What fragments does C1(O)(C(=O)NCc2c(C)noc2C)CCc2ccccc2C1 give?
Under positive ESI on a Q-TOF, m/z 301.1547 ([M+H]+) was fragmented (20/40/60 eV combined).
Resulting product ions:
	(301.1551,86) [C17H21N2O3+]
	(153.0664,18) [C7H9N2O2+]
	(131.0861,32) [C10H11+]
	(129.0703,35) [C10H9+]
	(128.0623,18) [C10H8+]
	(110.0606,100) [C6H8NO+]
	(98.0604,54) [C5H8NO+]
	(68.0495,32) [C4H6N+]
CCS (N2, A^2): 175.2
